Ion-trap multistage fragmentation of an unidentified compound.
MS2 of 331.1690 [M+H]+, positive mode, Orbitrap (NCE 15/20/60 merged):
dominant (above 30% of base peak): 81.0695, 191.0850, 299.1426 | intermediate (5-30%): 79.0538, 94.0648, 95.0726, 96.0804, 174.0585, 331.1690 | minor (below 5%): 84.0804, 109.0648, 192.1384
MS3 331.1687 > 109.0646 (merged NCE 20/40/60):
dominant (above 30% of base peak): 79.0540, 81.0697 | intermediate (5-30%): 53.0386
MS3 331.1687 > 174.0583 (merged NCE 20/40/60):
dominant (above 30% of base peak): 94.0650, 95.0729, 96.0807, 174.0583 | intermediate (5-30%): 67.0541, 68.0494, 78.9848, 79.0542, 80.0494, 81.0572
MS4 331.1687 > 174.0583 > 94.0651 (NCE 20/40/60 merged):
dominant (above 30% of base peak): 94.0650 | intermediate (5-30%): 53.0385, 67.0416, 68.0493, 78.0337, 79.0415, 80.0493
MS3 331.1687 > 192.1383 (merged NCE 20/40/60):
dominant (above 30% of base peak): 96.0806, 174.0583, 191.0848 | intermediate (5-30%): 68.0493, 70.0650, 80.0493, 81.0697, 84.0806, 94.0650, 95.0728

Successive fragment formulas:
C15H27N2O4S+ -(C8H18N2O3S)-> C7H9O+
C15H27N2O4S+ -(C8H15NO2)-> C7H12NO2S+ -(CH4O2S)-> C6H8N+
C15H27N2O4S+ -(C3H9NO3S)-> C12H18NO+
{"formula": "C15H26N2O4S", "smiles": "COC1(CNC(=O)C2CC=CCC2)CCN(S(C)(=O)=O)CC1"}
